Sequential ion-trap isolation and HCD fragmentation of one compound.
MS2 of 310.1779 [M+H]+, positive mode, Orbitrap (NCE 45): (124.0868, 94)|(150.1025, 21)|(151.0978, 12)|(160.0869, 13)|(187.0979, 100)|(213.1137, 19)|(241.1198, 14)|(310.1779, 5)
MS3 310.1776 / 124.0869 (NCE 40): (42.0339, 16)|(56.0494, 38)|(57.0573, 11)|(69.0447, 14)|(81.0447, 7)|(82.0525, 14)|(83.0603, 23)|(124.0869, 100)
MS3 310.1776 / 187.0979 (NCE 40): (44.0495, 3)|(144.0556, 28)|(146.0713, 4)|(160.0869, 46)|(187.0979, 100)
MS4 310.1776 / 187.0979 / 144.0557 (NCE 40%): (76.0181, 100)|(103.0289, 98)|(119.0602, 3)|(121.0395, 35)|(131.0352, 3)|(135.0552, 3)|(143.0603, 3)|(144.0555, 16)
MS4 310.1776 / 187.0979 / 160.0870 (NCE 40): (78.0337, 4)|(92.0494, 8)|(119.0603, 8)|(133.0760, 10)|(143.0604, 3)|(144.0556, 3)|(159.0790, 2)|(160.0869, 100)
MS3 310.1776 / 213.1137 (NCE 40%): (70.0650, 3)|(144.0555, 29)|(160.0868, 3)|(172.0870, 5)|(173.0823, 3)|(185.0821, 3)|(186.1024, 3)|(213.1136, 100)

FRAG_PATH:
C16H20N7+, minus C10H10N4 gives C6H10N3+
C16H20N7+, minus C6H9N3 gives C10H11N4+, minus C2H5N gives C8H6N3+
C16H20N7+, minus C6H9N3 gives C10H11N4+, minus CHN gives C9H10N3+
C16H20N7+, minus C4H7N3 gives C12H13N4+
Formula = C16H19N7
Smiles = C1CN(c2nc(C)nc3cnccc23)CCN1c1nccn1C
